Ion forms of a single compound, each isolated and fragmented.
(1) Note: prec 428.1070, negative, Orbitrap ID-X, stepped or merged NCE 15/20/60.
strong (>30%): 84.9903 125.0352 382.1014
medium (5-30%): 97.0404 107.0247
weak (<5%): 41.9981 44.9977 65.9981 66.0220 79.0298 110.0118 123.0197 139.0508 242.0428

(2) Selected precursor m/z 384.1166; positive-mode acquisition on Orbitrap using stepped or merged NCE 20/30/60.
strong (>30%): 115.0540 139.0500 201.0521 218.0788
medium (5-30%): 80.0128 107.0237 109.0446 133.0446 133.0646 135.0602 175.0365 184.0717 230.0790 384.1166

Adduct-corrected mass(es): 383.1088 from 428.1070 as [M+HCOO]-; 383.1093 from 384.1166 as [M+H]+.
Q: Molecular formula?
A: C17H16F3N3O4
Q: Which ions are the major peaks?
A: from the [M+H]+ precursor, 218.0788 C10H11F3NO+, 201.0521 C10H8F3O+, 175.0365 C8H6F3O+, 139.0500 C6H7N2O2+, 115.0540 C9H7+
Q: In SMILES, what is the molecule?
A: COC(=O)c1cnn(CC(=O)NC2(c3ccc(OC(F)(F)F)cc3)CC2)c1
